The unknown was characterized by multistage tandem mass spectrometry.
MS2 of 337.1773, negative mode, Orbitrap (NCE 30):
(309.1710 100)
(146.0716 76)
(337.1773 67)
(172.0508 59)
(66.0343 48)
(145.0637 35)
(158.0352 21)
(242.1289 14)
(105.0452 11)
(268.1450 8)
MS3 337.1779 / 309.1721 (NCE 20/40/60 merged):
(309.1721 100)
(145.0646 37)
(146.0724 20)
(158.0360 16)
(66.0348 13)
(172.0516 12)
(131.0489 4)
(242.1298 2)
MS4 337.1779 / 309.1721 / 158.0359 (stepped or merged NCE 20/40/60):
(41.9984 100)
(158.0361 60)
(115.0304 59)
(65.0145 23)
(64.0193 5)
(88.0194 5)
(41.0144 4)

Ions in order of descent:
C18H21N6O-, minus N2 gives C18H21N4O-
1. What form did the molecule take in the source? [M-H]-
2. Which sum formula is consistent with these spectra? C18H22N6O
3. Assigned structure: Cc1nnnn1-c1cccc(NC(=O)C(CC(C)C)n2cccc2)c1
